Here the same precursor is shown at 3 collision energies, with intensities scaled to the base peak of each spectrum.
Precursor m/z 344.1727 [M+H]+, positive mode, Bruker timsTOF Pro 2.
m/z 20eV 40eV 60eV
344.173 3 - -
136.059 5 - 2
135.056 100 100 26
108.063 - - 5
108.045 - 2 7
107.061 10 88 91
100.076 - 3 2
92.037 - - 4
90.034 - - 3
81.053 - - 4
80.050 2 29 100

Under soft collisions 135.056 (C7H7N2O+) leads; under hard collisions 80.050 (C5H6N+) leads.
Fragments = 135.056 C7H7N2O+, 107.061 C6H7N2+, 80.050 C5H6N+
Formula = C17H21N5O3
Smiles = CC1OCCN(C(=O)c2c[nH]nc2C2CC2)C1c1nc(C2CC2)no1
